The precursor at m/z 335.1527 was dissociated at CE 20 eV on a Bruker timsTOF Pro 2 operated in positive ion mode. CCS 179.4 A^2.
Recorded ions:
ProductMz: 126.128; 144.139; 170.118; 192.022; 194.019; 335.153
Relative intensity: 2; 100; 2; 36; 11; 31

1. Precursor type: [M+H]+
2. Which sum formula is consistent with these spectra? C18H23ClN2O2
3. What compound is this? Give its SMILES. CCC1(CO)CCCN(C(=O)c2c(C)[nH]c3ccc(Cl)cc23)C1
4. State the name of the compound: [1-(5-chloro-2-methyl-1H-indole-3-carbonyl)-3-ethylpiperidin-3-yl]methanol
